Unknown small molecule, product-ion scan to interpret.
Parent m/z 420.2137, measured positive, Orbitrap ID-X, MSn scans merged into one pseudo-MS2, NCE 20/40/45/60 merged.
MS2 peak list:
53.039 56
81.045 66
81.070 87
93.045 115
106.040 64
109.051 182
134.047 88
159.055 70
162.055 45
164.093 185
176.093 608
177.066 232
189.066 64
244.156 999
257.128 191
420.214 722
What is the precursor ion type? [M+H]+
Empirical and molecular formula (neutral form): C22H25N7O2
Structure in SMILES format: COc1ccc2c(=O)n(CC3CCN(c4c(C)c(C)nc5ncnn45)CC3)cnc2c1
